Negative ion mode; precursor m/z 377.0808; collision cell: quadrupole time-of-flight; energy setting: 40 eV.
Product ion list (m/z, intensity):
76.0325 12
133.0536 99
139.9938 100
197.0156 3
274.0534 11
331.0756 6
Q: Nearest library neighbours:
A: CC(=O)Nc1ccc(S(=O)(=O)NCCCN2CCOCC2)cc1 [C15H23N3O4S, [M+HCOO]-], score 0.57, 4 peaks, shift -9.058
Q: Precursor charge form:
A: [M+HCOO]-
Q: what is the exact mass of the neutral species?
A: 332.0831
Q: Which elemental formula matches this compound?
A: C16H16N2O4S
Q: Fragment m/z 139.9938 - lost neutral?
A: C11H13N2O4
Q: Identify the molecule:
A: 4-(3,4-dihydro-2H-1,4-benzoxazine-4-sulfonyl)-N-methylbenzamide
Q: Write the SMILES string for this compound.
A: O=S(=O)(c1ccc(C(=O)NC)cc1)N1CCOc2ccccc21
